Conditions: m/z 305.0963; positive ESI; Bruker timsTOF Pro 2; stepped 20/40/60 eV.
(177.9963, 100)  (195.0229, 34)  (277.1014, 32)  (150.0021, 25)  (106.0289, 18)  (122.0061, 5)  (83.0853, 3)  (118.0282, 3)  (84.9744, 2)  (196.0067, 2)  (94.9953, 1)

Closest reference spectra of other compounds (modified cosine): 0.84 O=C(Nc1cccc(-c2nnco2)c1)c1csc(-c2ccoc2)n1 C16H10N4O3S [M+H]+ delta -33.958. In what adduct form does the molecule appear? [M+H-NH3]+. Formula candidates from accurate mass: C10H14F3N7O2 (-1.7 ppm), C15H19N3O3S (+2.7 ppm), C14H21ClFNO4 (+3.9 ppm), C9H22Cl2FN5O2 (+6.6 ppm), C10H17F2N7OS (-8.6 ppm); 52 CHNOPSFCl formulas within 10 ppm. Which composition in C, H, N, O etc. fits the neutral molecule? C15H19N3O3S. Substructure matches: amide, furan, thiazole. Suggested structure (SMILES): CCC(NC(=O)c1csc(-c2ccoc2)n1)(C(N)=O)C(C)C.
